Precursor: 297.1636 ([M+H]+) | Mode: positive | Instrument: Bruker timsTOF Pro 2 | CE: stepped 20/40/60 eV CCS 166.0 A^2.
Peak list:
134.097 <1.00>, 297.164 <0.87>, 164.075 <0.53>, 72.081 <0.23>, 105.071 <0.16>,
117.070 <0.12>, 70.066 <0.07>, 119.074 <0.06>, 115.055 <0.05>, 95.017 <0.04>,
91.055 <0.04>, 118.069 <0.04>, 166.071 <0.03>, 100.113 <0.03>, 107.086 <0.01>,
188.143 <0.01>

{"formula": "C15H24N2O2S", "groups": "tertiary amine; sulfonamide; benzene ring", "smiles": "CCS(=O)(=O)NCC(C)(C)N1CCc2ccccc2C1"}
